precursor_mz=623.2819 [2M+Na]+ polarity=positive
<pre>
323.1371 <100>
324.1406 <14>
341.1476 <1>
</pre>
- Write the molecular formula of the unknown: C17H20N2O3
- Which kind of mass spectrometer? Bruker timsTOF Pro 2
- Energy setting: 20 eV
- CCS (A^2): 250.6
